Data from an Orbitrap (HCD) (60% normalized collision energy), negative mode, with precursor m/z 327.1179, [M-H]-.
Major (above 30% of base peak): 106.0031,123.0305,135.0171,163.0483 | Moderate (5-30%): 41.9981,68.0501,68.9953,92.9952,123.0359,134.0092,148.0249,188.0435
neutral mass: 328.1259
precursor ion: C13H14F3N6O-
formula: C13H15F3N6O
rdbe: 8
name: N-(4-cyclopropyl-5-methyl-4H-1,2,4-triazol-3-yl)-1-ethyl-3-(trifluoromethyl)-1H-pyrazole-4-carboxamide
smiles: CCn1cc(C(=O)Nc2nnc(C)n2C2CC2)c(C(F)(F)F)n1
